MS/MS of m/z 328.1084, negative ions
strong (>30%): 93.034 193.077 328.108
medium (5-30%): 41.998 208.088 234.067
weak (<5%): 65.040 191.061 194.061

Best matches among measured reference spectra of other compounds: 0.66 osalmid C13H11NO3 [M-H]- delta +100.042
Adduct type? [M-H]-
Monoisotopic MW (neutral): 329.1164
Which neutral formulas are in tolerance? C11H21ClFN3O5 (+0.9 ppm), C10H13F2N9O2 (-1.1 ppm), C20H15N3O2 (-2.3 ppm), C13H20F4NO2P (-3.3 ppm), C11H23NO8S (+3.8 ppm); 26 CHNOPSFCl formulas within 5 ppm
What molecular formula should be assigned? C20H15N3O2
In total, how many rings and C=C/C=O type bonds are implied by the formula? 15
Substructures: amide, phenol, benzene ring, pyridine
Which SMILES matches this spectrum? O=C(NNc1c2ccccc2nc2ccccc12)c1ccc(O)cc1
Which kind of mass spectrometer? Orbitrap ID-X, MSn scans merged into one pseudo-MS2
Collision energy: merged NCE 20/40/45/60
